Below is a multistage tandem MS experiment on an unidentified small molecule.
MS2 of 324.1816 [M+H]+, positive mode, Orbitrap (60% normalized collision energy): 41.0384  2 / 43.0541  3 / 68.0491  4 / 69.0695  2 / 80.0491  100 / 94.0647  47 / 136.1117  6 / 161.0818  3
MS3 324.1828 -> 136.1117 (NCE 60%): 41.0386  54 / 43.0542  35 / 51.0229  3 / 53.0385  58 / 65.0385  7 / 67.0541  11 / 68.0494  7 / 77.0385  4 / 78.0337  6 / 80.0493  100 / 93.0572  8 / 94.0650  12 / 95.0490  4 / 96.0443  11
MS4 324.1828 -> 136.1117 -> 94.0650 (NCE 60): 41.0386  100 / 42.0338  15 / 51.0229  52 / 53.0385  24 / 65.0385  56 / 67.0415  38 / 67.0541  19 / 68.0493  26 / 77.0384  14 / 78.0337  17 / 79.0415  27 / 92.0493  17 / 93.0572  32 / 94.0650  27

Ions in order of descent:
C18H22N5O+ -(C9H8N4O)-> C9H14N+ -(C3H6)-> C6H8N+
{"formula": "C18H21N5O", "smiles": "CC(C)CC(C(=O)Nc1cccc(-c2ncn[nH]2)c1)n1cccc1"}
